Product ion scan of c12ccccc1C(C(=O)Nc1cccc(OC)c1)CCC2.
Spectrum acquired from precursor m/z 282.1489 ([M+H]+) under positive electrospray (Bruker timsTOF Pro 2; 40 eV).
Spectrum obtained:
BEGIN PEAKS
131.086,100 (C10H11+)
124.076,44 (C7H10NO+)
91.055,21 (C7H7+)
92.051,9 (C6H6N+)
93.058,8 (C6H7N+)
129.071,5 (C10H9+)
109.053,5 (C6H7NO+)
116.062,4 (C9H8+)
81.058,2 (C5H7N+)
115.055,2 (C9H7+)
END PEAKS
